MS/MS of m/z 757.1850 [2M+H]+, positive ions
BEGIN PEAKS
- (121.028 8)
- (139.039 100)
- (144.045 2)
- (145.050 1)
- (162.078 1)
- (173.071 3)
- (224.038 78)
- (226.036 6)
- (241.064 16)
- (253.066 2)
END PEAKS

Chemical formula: C17H18N2O6S. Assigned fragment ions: 241.064 C10H13N2O3S+; 224.038 C10H10NO3S+; 173.071 C10H9N2O+; 139.039 C7H7O3+; 121.028 C7H5O2+. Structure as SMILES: Cc1oc(CNC(=O)c2ccc3c(c2)CCN3S(C)(=O)=O)cc1C(=O)O. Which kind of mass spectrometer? Bruker timsTOF Pro 2. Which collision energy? 60 eV. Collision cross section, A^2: 255.3.
